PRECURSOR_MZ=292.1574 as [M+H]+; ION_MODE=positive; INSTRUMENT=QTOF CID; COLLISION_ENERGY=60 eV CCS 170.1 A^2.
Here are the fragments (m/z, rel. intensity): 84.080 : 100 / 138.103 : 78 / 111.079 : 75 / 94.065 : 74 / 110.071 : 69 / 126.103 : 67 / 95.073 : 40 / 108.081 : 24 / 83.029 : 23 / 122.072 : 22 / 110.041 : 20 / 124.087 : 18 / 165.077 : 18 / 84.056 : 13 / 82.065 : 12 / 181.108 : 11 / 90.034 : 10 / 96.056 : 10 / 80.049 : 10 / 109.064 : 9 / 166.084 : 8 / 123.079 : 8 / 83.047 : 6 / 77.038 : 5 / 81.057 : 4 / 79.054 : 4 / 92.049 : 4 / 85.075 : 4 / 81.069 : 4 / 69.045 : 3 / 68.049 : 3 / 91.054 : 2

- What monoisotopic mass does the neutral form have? 291.1495
- Parent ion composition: C14H19FN5O+
- MS2 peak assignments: 138.103 C7H12N3+; 110.071 C5H8N3+; 94.065 C6H8N+
- Which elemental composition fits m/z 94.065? C6H8N+
- Going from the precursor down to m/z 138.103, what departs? C7H7FN2O
- Empirical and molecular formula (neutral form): C14H18FN5O
- Predicted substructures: urea; benzene ring; aryl fluoride
- Please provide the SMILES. c1cccc(F)c1NC(=O)NCc1nnc(C(C)C)n1C
- Identify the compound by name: 1-(2-fluorophenyl)-3-{[4-methyl-5-(propan-2-yl)-4H-1,2,4-triazol-3-yl]methyl}urea
